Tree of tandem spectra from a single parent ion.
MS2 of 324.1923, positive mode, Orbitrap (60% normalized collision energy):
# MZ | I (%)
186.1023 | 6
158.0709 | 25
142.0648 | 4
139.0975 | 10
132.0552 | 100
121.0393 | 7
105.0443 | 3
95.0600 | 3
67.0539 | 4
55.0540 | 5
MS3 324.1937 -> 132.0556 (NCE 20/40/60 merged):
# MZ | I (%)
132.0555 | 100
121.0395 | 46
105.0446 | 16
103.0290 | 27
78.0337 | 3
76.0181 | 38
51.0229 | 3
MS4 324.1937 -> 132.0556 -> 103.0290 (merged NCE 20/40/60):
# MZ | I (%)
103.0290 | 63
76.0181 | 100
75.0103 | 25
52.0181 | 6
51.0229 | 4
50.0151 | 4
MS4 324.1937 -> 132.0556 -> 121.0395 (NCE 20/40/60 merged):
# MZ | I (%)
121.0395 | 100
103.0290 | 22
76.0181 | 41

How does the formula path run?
C17H22N7+ -(C10H16N4)-> C7H6N3+ -(CH3N)-> C6H3N2+
Q: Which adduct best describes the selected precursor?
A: [M+H]+
Q: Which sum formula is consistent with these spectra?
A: C17H21N7
Q: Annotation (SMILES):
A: CN(C)c1cc(NC2CCN(c3cc(C#N)ccn3)CC2)ncn1
